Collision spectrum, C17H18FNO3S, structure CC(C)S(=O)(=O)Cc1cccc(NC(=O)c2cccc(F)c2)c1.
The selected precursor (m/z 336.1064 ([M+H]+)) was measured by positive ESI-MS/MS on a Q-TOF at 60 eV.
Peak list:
#mass/charge,INTENSITY
123.024,100
95.029,77
132.045,69
77.039,24
104.050,19
165.070,16
183.061,16
185.064,7
CCS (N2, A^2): 176.7
